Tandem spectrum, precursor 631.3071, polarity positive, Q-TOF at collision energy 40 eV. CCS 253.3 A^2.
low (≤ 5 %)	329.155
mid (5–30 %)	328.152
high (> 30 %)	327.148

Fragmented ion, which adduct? [2M+Na]+. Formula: C17H21FN2O2. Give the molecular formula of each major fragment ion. 327.148 C17H21FN2NaO2+.
